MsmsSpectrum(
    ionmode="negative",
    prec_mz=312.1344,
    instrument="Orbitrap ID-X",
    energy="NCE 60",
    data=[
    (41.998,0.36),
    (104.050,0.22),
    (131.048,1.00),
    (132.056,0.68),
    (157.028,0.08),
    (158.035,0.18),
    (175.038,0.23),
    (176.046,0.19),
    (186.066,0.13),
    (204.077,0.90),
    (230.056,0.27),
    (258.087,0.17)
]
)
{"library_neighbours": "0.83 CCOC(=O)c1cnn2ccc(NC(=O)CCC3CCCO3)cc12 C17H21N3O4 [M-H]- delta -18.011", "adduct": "[M-H]-", "formula": "C17H19N3O3", "fragments": "204.077 C10H10N3O2-, 132.056 C7H6N3-, 131.048 C7H5N3-", "rdbe": "10", "smiles": "CCOC(=O)c1cnn2ccc(NC(=O)C3CC=CCC3)cc12"}
